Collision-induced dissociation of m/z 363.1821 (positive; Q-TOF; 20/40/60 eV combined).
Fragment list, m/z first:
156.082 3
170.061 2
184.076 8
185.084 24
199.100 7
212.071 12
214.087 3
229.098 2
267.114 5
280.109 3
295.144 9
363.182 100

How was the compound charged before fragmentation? [M+H]+. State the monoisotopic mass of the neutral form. 362.1743. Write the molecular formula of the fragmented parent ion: C21H23N4O2+. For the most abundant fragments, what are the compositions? 295.144 C18H19N2O2+, 267.114 C16H15N2O2+, 212.071 C13H10NO2+, 184.076 C12H10NO+, 156.082 C11H10N+. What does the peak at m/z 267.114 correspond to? C16H15N2O2+. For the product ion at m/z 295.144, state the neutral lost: C3H4N2. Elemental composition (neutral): C21H22N4O2. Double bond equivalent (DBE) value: 13. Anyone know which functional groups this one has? amide; benzene ring; pyridine; piperidine; pyrazole. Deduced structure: Cc1ccc(C(=O)N2CCCCC2c2cn[nH]c2)cc1Oc1ccncc1.
